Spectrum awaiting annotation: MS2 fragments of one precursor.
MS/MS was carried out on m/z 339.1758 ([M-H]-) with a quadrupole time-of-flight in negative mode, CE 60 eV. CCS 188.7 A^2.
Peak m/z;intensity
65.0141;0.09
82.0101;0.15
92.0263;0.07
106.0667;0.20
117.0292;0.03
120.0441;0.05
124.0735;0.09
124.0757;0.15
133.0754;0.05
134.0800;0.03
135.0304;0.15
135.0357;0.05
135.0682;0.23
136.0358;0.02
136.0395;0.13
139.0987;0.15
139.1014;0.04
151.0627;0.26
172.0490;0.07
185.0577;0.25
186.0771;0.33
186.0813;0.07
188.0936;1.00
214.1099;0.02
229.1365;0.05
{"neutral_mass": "340.1823", "precursor_ion": "C15H21F2N6O-", "fragments": "151.0627 C6H7N4O-; 139.0987 C6H11N4-; 135.0357 C7H4FN2-; 117.0292 C4H3F2N2-; 106.0667 C7H8N-; 65.0141 C3HN2-", "formula": "C15H22F2N6O", "rdbe": "7", "groups": "amide, pyrazole", "smiles": "CC(C)Cn1ncc(C(=O)Nc2nc(C(C)C)nn2C)c1C(F)F"}
